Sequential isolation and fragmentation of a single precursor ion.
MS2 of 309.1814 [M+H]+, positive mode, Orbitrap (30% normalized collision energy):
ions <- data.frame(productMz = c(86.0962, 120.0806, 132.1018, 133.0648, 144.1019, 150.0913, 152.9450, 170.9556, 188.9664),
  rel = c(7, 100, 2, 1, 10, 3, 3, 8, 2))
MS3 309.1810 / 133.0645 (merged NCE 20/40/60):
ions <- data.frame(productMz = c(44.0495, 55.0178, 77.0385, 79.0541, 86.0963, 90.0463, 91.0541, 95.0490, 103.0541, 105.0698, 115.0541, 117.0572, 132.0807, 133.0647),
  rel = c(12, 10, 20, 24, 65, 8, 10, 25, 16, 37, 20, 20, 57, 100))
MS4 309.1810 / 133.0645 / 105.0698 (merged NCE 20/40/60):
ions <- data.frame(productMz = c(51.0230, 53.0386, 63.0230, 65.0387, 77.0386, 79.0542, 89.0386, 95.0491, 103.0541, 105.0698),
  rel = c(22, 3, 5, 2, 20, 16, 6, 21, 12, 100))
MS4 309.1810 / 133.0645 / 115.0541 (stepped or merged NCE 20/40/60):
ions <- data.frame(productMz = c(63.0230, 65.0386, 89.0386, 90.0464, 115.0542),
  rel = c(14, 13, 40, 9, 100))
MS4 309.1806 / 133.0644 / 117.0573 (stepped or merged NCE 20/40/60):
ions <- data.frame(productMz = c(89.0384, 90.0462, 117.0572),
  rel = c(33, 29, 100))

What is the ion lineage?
C16H25N2O4+, minus C7H16N2O3 gives C9H9O+, minus CO gives C8H9+
C16H25N2O4+, minus C7H16N2O3 gives C9H9O+, minus H2O gives C9H7+
formula: C16H24N2O4
class: Organic acids and derivatives > Peptidomimetics > Hybrid peptides
np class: Amino acids and Peptides / Small peptides / Dipeptides
name: Bestatin
smiles: CC(C)CC(NC(=O)C(O)C(N)Cc1ccccc1)C(=O)O
